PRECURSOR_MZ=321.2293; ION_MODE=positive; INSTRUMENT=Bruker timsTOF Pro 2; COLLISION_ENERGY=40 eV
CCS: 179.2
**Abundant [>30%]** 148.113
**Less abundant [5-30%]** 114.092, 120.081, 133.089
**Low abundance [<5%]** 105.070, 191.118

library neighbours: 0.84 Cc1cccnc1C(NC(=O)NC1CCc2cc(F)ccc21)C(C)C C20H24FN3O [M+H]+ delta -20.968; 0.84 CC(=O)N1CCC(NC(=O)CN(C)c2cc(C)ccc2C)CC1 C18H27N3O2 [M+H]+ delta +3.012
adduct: [M+H]+
formula: C17H28N4O2
fragments: 191.118 C11H15N2O+; 148.113 C10H14N+; 133.089 C9H11N+; 120.081 C8H10N+; 114.092 C6H12NO+; 105.070 C8H9+
groups: amide; tertiary amine; urea; benzene ring
smiles: N(CCNC(=O)C(C)C)C(=O)NC(CN(C)C)c1ccccc1
